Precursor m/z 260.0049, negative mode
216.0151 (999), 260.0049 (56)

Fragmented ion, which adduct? [M-H]-
Formulas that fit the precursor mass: C10H10ClFNO2P (0.0 ppm), C8H7NO9 (+0.4 ppm), C11H10Cl2FNO (-0.7 ppm), C6H9F2NO6S (+1.2 ppm), C9H11NO4S2 (-3.0 ppm); 16 CHNOPSFCl formulas within 5 ppm
Anyone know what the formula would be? C9H11NO4S2
Annotation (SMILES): O=C(O)c1cc(S(=O)(=O)N2CCCC2)cs1
Instrument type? Orbitrap ID-X
Which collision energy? 15% (normalized)
